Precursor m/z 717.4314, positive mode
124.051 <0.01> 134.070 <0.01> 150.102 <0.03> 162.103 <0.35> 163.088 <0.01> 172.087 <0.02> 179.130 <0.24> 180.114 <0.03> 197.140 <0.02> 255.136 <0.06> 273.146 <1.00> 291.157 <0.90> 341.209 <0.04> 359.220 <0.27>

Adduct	[2M+H]+
Neutral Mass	358.2117
Formula	C18H26N6O2
Fragments	359.220 C18H27N6O2+, 291.157 C13H19N6O2+, 273.146 C13H17N6O+, 179.130 C9H15N4+, 162.103 C9H12N3+
Smiles	Cn1cnnc1C1CC(O)C(CNC(=O)c2ccnn2C2CCCC2)C1
Instrument	Bruker timsTOF Pro 2
Collision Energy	60 eV
Ccs	260.6
